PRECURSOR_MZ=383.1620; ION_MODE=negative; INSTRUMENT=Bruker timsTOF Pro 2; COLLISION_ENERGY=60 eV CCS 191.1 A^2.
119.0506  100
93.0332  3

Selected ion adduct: [M+HCOO]-. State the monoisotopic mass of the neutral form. 338.1630. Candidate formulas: C20H22N2O3 (+2.2 ppm), C10H20F6N6 (-4.6 ppm), C14H23N6O2P (+5.3 ppm), C17H23F5O (-9.2 ppm); 45 CHNOPSFCl formulas within 10 ppm. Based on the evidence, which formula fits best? C20H22N2O3. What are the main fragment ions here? 119.0506 C8H7O-. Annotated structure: CC(NC(=O)N1CCC2(C1)OCc1ccccc12)c1cccc(O)c1.
